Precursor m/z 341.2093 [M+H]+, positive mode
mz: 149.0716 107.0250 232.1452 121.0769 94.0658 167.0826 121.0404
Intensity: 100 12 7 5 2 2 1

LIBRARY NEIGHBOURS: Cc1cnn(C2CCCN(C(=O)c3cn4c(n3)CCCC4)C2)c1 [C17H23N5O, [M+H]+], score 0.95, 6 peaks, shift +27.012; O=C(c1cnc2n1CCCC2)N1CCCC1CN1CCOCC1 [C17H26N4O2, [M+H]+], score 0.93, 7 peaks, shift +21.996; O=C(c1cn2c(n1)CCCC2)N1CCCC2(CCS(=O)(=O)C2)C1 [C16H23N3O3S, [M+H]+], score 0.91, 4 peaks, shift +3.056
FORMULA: C18H24N6O
SMILES: O=C(c1cn2c(n1)CCCC2)N1CCCC1Cn1cc(C2CC2)nn1
INSTRUMENT: Bruker timsTOF Pro 2
COLLISION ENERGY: 60 eV
CCS: 181.4
